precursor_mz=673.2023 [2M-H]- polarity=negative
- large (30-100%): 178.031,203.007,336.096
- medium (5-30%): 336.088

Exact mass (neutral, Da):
337.1038
Which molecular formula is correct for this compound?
C16H14F3N3O2
Assign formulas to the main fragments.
203.007 C7H2F3N2O2-
Moieties:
urea, benzene ring, pyridine, trifluoromethyl
Compound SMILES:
O=C(Nc1cc(C(F)(F)F)c[nH]c1=O)NC1CC1c1ccccc1
Which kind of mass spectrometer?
Bruker timsTOF Pro 2
Which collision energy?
20 eV
Collision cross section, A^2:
254.3
